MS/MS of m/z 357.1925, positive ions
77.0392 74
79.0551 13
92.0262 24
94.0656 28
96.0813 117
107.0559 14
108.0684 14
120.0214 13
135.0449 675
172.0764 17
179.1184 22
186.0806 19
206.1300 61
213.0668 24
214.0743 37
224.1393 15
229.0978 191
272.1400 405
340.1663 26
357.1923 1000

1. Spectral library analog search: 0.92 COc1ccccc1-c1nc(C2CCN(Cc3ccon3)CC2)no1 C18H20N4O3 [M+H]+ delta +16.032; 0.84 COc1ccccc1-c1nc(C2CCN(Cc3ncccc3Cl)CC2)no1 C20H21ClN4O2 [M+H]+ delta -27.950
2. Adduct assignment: [M+H]+
3. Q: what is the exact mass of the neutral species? 356.1848
4. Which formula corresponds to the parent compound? C19H24N4O3
5. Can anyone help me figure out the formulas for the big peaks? 272.1400 C15H18N3O2+, 229.0978 C13H13N2O2+, 214.0743 C12H10N2O2+, 96.0813 C6H10N+, 77.0392 C6H5+
6. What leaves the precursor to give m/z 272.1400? C4H7NO
7. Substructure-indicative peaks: 77.0392 = phenyl
8. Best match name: 2-{4-[5-(2-methoxyphenyl)-1,2,4-oxadiazol-3-yl]piperidin-1-yl}-N-(prop-2-en-1-yl)acetamide
9. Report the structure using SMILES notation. C=CCNC(=O)CN1CCC(c2noc(-c3ccccc3OC)n2)CC1
10. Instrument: Bruker timsTOF Pro 2
11. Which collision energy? 20/40/60 eV combined
12. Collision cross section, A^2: 190.2
